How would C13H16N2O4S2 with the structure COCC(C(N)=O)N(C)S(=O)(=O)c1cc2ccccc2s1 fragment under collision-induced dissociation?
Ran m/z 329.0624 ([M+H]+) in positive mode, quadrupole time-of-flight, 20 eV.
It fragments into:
72.044 2
83.061 3
86.060 4
87.068 18
88.075 6
115.087 7
177.038 100
179.035 6
180.978 10
188.053 4
196.973 7
252.015 3
284.041 40
286.039 5
297.036 5
